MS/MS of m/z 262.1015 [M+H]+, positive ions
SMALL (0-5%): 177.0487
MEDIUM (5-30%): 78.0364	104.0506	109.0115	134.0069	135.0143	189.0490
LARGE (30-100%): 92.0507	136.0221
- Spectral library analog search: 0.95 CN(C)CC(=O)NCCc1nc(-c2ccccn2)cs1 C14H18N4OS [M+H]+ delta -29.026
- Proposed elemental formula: C13H15N3OS
- Precursor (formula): C13H16N3OS+
- how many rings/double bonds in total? 8
- Suggested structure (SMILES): CC(=O)N(C)CCc1nc(-c2ccccn2)cs1
- MS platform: Bruker timsTOF Pro 2
- CE: 60 eV
- Collision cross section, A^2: 151.9
